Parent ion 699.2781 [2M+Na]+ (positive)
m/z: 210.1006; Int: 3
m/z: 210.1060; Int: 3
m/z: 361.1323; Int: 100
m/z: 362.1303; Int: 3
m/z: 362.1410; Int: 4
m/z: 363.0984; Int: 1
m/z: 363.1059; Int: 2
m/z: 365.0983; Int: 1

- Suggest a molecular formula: C17H20F2N2O3
- Molecular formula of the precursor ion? C34H40F4N4NaO6+
- Elucidated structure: COC1CCN(C(=O)C2CC(=O)N(c3ccc(F)cc3F)C2)CC1
- Which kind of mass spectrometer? Bruker timsTOF Pro 2
- Energy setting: 40 eV
- CCS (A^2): 258.3
